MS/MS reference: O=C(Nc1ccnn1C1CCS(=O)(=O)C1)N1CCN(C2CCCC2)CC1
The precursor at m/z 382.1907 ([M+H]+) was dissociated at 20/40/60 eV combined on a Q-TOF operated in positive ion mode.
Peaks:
ion at 87.093, 13 C4H11N2+
ion at 110.036, 16 C4H4N3O+
ion at 119.017, 22 C4H7O2S+
ion at 155.155, 100 C9H19N2+
ion at 228.045, 52
ion at 382.192, 35 C17H28N5O3S+
Ion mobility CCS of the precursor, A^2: 184.0
